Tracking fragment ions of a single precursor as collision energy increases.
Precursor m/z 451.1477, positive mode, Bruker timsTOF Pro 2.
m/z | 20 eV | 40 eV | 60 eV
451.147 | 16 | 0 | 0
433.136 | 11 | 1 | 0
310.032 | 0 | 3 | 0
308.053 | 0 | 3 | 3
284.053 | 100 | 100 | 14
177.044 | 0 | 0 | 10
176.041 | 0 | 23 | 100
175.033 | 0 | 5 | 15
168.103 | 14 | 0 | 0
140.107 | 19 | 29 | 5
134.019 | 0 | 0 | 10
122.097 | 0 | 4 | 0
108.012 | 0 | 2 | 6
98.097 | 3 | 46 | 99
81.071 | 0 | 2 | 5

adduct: [M+H]+
fragments: 433.136 C20H25N4O3S2+; 176.041 C9H8N2S+; 175.033 C9H7N2S+; 168.103 C9H14NO2+; 140.107 C8H14NO+; 98.097 C6H12N+
formula: C20H26N4O4S2
smiles: CC(=O)NC1(C(=O)Nc2nc(-c3ccc(S(=O)(=O)N(C)C)cc3)cs2)CCCCC1
name: N-{4-[4-(dimethylsulfamoyl)phenyl]-1,3-thiazol-2-yl}-1-acetamidocyclohexane-1-carboxamide
